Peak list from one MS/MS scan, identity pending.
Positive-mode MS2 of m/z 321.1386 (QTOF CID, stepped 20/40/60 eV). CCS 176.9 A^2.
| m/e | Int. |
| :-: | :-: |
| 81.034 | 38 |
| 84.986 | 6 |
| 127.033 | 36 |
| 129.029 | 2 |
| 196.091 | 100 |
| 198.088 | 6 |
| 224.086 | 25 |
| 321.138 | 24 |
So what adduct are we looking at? [M+H]+. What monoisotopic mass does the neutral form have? 320.1307. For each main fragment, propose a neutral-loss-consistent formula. 196.091 C9H14N3S+, 127.033 C5H7N2S+, 81.034 C5H5O+. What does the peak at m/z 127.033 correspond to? C5H7N2S+. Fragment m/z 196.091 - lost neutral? C6H7NO2. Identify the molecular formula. C15H20N4O2S. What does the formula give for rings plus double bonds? 8. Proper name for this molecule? N-[(furan-2-yl)methyl]-1-(5-propyl-1,3,4-thiadiazol-2-yl)pyrrolidine-2-carboxamide. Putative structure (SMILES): CCCc1nnc(N2CCCC2C(=O)NCc2ccco2)s1.
